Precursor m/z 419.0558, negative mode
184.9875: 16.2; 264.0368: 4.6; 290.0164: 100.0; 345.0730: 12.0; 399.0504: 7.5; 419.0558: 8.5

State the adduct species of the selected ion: [M-H]-
Give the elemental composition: C19H15ClF2N4OS
Which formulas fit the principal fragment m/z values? 399.0504 C19H13ClFN4OS-, 290.0164 C13H9ClN3OS-, 184.9875 C8H3F2OS-
What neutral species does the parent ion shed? FH (hydrogen fluoride) to 399.0504
Proposed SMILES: O=C(CSc1cc(NCc2ccc(Cl)cc2)ncn1)Nc1cc(F)ccc1F
Instrument: Orbitrap ID-X
Which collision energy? NCE 20%
